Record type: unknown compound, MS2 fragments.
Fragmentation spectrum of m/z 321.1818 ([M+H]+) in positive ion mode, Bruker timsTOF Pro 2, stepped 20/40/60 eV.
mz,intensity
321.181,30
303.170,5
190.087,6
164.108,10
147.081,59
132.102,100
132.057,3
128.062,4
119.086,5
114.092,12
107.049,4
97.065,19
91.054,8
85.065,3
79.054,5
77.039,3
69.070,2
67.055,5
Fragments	147.081 C10H11O+, 132.102 C6H14NO2+, 97.065 C6H9O+
Diagnostic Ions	107.049 = hydroxybenzyl; 91.054 = benzyl/tropylium
Formula	C17H24N2O4
Rdbe	7
Smiles	C(CNC(=O)NCC1(CO)CCOC1)c1ccc2c(c1)CCO2
Name	1-[2-(2,3-dihydro-1-benzofuran-5-yl)ethyl]-3-{[3-(hydroxymethyl)oxolan-3-yl]methyl}urea
